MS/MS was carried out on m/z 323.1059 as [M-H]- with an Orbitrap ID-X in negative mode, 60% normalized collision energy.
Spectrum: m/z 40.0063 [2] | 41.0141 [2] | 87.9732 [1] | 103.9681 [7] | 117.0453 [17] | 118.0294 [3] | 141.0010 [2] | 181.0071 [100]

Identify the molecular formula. C15H20N2O4S
Write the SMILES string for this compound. CC(C)(C)CC(CC(=O)O)NS(=O)(=O)c1ccccc1C#N
